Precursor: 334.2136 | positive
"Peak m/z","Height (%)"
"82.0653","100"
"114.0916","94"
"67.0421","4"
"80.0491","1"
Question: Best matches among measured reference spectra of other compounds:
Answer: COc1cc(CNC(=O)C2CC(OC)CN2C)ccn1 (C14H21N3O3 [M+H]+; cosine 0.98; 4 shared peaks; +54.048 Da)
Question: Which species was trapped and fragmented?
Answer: [M+H]+
Question: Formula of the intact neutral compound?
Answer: C18H27N3O3
Question: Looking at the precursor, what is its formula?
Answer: C18H28N3O3+
Question: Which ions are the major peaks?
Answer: 114.0916 C6H12NO+, 82.0653 C5H8N+, 67.0421 C4H5N+
Question: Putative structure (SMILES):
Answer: COc1ccccc1N1CCN(C(=O)C2CC(OC)CN2C)CC1
Question: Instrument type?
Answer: Bruker timsTOF Pro 2
Question: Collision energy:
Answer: 40 eV
Question: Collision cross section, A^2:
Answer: 183.9
